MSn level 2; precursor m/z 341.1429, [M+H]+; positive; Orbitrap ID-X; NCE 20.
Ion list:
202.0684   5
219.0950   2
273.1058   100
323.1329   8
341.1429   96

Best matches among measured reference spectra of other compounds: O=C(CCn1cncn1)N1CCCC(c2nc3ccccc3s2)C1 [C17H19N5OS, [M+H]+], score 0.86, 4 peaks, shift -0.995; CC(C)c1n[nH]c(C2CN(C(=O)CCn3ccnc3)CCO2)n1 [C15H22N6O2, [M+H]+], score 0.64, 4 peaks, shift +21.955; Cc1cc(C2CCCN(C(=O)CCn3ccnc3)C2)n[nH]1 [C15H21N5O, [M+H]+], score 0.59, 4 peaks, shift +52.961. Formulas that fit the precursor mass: C18H20N4OS (-0.5 ppm), C12H19F3N4O4 (-0.6 ppm), C19H26Cl2O (-1.3 ppm), C15H18F2N4O3 (+2.7 ppm), C12H23Cl2FN6 (+3.2 ppm); 29 CHNOPSFCl formulas within 5 ppm. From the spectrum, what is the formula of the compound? C18H20N4OS. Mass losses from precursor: H2O (water) to 323.1329. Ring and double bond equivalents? 11. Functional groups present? amide; benzene ring; piperidine; imidazole; thiazole. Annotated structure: O=C(CCn1ccnc1)N1CCCC(c2nc3ccccc3s2)C1.
